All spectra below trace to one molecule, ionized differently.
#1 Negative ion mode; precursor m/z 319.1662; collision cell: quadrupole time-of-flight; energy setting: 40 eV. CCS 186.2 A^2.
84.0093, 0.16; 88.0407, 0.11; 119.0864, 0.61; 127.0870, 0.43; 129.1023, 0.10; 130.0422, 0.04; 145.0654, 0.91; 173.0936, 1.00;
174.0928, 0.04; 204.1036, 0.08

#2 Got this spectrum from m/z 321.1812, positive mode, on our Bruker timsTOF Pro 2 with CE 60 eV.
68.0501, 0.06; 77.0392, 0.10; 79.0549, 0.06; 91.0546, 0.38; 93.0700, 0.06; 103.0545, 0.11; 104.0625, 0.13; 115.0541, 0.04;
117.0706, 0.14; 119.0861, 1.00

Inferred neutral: 320.1735 from 319.1662 as [M-H]-; 320.1739 from 321.1812 as [M+H]+
Deduce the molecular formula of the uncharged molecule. C17H24N2O4. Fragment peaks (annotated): from the [M+H]+ precursor, 119.0861 C9H11+, 117.0706 C9H9+, 104.0625 C8H8+, 103.0545 C8H7+, 91.0546 C7H7+. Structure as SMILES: c1cc(C)cc(CC(=O)N2CC(O)C(N(C)CC(=O)O)C2)c1C.
